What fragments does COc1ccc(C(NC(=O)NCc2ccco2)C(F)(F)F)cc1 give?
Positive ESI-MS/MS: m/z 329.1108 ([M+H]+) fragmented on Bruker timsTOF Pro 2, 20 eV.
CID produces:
> 30 %: 81.033 [C5H5O+], 189.053 [C9H8F3O+] | 5–30 %: 98.022 [C2H3F3N+], 98.060 [C5H8NO+], 121.065 [C8H9O+], 221.054 [C8H8F3N2O2+], 329.110 [C15H16F3N2O3+] | ≤ 5 %: 109.066, 174.052 [C8H7F3N+], 261.084 [C14H11F2N2O+]
Ion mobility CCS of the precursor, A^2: 167.7
